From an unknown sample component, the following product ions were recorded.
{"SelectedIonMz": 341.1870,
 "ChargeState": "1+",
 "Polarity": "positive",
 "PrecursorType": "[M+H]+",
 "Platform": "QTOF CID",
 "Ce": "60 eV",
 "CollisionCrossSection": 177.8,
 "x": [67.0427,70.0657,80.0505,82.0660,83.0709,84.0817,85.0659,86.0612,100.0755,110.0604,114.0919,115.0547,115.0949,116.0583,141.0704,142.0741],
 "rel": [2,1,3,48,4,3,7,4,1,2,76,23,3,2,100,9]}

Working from [M+H]+: M = 341.1870 - 1.0073 = 340.1797 Da.
Mass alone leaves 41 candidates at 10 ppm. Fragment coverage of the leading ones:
C13H24N8OS +1.0 ppm, 98%
C20H24N2O3 +3.0 ppm, 98%
C14H25N6O2P +6.1 ppm, 98%
Fragment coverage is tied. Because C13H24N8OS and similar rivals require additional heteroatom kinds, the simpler C20H24N2O3 is chosen (+3.0 ppm; RDBE 10).
Going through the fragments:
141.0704 C11H9+, loss of C9H16N2O3
114.0919 C6H12NO+, loss of C14H13NO2
86.0612 C4H8NO+, loss of C16H17NO2
85.0659 C5H9O+, loss of C15H16N2O2
84.0817 C5H10N+, loss of C15H15NO3
82.0660 C5H8N+, loss of C15H17NO3
80.0505 C5H6N+, loss of C15H19NO3
Interpreted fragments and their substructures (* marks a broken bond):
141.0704 *Cc1cccc2ccccc12
114.0919 *N1CCCC1(*)COC
Record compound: 2-(methoxymethyl)-N-methyl-1-[2-(naphthalen-1-yl)acetyl]pyrrolidine-2-carboxamide [C20H24N2O3] CNC(=O)C1(COC)CCCN1C(=O)Cc1cccc2ccccc12
